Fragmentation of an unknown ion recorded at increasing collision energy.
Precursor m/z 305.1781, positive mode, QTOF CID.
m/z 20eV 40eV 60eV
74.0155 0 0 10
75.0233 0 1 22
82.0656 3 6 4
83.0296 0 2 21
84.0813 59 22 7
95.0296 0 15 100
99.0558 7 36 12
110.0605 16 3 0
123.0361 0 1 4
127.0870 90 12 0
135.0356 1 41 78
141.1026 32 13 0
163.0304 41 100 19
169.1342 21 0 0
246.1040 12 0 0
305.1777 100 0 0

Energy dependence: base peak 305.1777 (C16H22FN4O+) at low CE -> 95.0296 (C6H4F+) at high CE.
{"adduct": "[M+H]+", "fragments": "246.1040 C13H13FN3O+, 163.0304 C8H4FN2O+, 135.0356 C7H4FN2+, 95.0296 C6H4F+, 84.0813 C5H10N+, 75.0233 C6H3+", "formula": "C16H21FN4O", "smiles": "CC(C)NC1CCN(c2nc(-c3ccc(F)cc3)no2)CC1"}
